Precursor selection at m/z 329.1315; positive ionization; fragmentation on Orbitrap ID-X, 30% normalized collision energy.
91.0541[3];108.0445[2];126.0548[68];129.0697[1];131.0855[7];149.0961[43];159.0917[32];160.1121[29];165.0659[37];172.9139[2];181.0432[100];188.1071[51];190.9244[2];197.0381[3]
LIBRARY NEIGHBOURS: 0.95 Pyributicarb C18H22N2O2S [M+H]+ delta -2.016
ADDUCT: [M+H]+
NEUTRAL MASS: 328.1245
CANDIDATE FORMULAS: C18H20N2O2S (-1.0 ppm), C9H22FN6O2PS (-1.3 ppm), C13H21ClN6S (+1.6 ppm); 28 CHNOPSFCl formulas within 5 ppm
FORMULA: C18H20N2O2S
FRAGMENTS: 181.0432 C8H9N2OS+, 149.0961 C10H13O+, 131.0855 C10H11+
RDBE: 10
NAME: Liranaftate
SMILES: COc1cccc(N(C)C(=S)Oc2ccc3c(c2)CCCC3)n1
